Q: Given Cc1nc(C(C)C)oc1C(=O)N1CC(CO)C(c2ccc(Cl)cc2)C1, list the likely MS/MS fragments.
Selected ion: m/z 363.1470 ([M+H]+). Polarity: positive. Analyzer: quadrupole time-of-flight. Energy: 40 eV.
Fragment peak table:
Minor, ≤ 5 %: 194.073 [C11H13ClN+],126.092 [C7H12NO+]
Moderate, 5–30 %: 124.076 [C7H10NO+],84.045 [C4H6NO+],210.069 [C11H13ClNO+],125.015 [C7H6Cl+],192.058 [C11H11ClN+],212.084 [C11H15ClNO+],265.111,348.124 [C18H21ClN2O3+],96.081 [C6H10N+],165.047 [C10H10Cl+],151.031 [C9H8Cl+]
Major, > 30 %: 363.147 [C19H24ClN2O3+],152.071 [C8H10NO2+]
CCS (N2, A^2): 196.3
